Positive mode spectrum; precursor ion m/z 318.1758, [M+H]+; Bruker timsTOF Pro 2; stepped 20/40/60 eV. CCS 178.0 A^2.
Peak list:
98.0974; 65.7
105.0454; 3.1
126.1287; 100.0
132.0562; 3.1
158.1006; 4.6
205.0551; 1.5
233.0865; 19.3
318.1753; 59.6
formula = C16H23N5S
name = 3-(4-methyl-5-{[3-(piperidin-1-yl)propyl]sulfanyl}-4H-1,2,4-triazol-3-yl)pyridine
smiles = C1CCCN(CCCSc2nnc(-c3cccnc3)n2C)C1
